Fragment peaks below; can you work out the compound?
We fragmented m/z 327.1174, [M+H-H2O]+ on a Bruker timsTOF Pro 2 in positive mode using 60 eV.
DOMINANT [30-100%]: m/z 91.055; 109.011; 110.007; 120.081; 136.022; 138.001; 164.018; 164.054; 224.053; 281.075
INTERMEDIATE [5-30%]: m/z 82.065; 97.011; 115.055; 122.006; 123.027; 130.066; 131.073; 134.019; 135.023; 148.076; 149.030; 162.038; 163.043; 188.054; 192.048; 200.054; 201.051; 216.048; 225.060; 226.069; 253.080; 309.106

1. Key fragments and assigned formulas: 281.075 C16H13N2OS+, 110.007 C5H4NS+, 91.055 C7H7+
2. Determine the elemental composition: C18H20N2O3S
3. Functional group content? carboxylic acid, amide, benzene ring, piperidine, thiazole
4. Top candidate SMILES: O=C(O)C1CCCCN1C(=O)Cc1csc(Cc2ccccc2)n1
